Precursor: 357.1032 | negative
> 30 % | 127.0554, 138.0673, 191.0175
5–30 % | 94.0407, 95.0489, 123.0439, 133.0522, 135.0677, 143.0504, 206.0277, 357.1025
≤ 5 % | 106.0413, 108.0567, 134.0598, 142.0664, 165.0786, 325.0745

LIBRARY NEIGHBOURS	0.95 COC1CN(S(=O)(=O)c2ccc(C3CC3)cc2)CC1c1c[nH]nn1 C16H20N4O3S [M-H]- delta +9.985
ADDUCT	[M-H]-
FORMULA	C17H18N4O3S
FRAGMENTS	206.0277 C10H8NO2S-; 191.0175 C10H7O2S-; 138.0673 C6H8N3O-; 135.0677 C6H7N4-; 133.0522 C6H5N4-; 127.0554 C10H7-; 106.0413 C5H4N3-; 94.0407 C4H4N3-
GROUPS	methoxy, sulfonamide, benzene ring, pyrrolidine
SMILES	COC1CN(S(=O)(=O)c2ccc3ccccc3c2)CC1c1c[nH]nn1
NAME	4-[(3S,4S)-4-methoxy-1-(naphthalene-2-sulfonyl)pyrrolidin-3-yl]-1H-1,2,3-triazole
INSTRUMENT	Bruker timsTOF Pro 2
COLLISION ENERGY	40 eV
CCS	180.9
